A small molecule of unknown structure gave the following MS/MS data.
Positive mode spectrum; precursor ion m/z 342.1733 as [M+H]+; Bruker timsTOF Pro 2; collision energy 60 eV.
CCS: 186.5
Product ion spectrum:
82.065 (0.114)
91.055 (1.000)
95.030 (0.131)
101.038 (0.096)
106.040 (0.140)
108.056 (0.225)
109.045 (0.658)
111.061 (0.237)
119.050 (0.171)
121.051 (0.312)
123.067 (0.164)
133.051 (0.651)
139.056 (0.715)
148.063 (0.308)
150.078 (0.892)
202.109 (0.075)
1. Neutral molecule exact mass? 341.1652
2. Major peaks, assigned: 139.056 C8H8FO+, 133.051 C6H5N4+, 121.051 C5H5N4+, 109.045 C7H6F+, 91.055 C7H7+
3. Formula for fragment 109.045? C7H6F+
4. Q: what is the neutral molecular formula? C18H20FN5O
5. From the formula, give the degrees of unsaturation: 11
6. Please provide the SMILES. CC(Nc1ncnc2c1ncn2C)c1ccc(OCC2CC2)c(F)c1
7. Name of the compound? N-{1-[4-(cyclopropylmethoxy)-3-fluorophenyl]ethyl}-9-methyl-9H-purin-6-amine
